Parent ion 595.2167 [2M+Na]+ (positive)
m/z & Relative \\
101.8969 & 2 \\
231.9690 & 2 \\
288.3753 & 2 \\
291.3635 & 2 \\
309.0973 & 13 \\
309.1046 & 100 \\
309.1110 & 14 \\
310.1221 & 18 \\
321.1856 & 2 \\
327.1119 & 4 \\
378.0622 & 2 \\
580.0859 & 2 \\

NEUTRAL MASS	286.1140
FORMULA	C16H18N2OS
INSTRUMENT	Bruker timsTOF Pro 2
COLLISION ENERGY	20 eV
CCS	282.3
